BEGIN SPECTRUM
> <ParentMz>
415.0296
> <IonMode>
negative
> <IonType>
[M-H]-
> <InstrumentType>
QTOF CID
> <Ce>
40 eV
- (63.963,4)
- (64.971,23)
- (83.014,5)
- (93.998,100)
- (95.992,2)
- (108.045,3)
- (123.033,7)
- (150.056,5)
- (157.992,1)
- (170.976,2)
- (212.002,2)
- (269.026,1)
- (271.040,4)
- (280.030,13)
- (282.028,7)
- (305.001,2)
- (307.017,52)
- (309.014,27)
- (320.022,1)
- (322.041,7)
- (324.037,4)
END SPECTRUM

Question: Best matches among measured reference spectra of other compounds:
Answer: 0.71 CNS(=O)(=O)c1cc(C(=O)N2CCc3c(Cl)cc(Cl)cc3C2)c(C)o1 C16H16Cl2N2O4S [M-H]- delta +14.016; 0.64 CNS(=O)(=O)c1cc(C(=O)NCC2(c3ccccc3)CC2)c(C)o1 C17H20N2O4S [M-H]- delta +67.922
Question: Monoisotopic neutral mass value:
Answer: 416.0364
Question: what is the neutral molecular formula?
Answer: C17H18Cl2N2O4S
Question: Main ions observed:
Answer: 280.030 C14H12Cl2NO-; 93.998 CH4NO2S-; 64.971 HO2S-
Question: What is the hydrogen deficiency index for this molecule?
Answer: 9
Question: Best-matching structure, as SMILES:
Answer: CNS(=O)(=O)c1cc(C(=O)N2CCc3c(Cl)cc(Cl)cc3C2C)c(C)o1
